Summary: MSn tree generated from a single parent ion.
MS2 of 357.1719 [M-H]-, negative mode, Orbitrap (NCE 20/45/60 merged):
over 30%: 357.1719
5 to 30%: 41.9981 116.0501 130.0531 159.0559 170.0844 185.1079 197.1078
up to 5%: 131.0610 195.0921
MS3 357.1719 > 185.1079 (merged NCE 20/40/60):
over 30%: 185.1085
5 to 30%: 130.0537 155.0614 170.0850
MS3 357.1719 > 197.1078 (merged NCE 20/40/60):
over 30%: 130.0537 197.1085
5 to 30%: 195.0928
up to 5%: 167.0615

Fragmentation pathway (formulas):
C22H21N4O- -(C10H8N2O)-> C12H13N2-
C22H21N4O- -(C9H8N2O)-> C13H13N2-
Anyone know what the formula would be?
C22H22N4O
Translate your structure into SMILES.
Cc1cc(C#N)ccc1C(=O)N1CCC(Cc2nc3ccccc3[nH]2)CC1
Which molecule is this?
4-{4-[(1H-1,3-benzodiazol-2-yl)methyl]piperidine-1-carbonyl}-3-methylbenzonitrile
